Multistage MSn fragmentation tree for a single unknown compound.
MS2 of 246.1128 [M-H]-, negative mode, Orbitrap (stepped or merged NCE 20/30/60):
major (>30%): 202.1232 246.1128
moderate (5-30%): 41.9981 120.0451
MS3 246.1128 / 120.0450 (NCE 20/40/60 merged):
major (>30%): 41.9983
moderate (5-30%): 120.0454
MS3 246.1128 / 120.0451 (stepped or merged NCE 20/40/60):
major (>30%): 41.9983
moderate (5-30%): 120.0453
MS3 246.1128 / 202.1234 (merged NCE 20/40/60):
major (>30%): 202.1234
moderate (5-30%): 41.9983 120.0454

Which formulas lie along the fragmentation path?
C14H16NO3-, minus C7H10O2 gives C7H6NO-
C14H16NO3-, minus C7H10O2 gives C7H6NO-
C14H16NO3-, minus CO2 gives C13H16NO-
Give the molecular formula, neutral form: C14H17NO3. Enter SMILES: CC1(C(=O)O)CCCN(C(=O)c2ccccc2)C1. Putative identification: 1-benzoyl-3-methylpiperidine-3-carboxylic acid.
